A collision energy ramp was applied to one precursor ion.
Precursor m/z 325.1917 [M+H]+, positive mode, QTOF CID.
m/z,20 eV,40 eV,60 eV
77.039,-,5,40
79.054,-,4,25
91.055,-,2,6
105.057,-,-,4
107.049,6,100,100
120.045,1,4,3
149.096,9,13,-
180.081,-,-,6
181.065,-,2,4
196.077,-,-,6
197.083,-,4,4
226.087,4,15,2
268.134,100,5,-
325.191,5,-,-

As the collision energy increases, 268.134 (C17H18NO2+) gives way to 107.049 (C7H7O+) as the dominant ion.
Question: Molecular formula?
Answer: C20H24N2O2
Question: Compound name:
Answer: N-cyclopropyl-4-({[2-(propan-2-yloxy)phenyl]methyl}amino)benzamide
Question: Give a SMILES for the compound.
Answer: CC(C)Oc1ccccc1CNc1ccc(C(=O)NC2CC2)cc1
